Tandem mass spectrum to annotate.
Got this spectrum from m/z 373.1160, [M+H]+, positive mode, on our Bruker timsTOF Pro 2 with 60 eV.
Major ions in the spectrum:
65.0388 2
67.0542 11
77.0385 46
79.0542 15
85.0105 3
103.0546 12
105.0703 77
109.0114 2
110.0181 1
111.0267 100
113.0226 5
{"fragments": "111.0267 C6H7S+; 105.0703 C8H9+; 103.0546 C8H7+; 79.0542 C6H7+; 77.0385 C6H5+", "diagnostic_ions": "77.0385 = phenyl", "formula": "C18H20N4OS2", "smiles": "Cc1ccccc1CNC(=O)CSc1nncn1CCc1cccs1"}
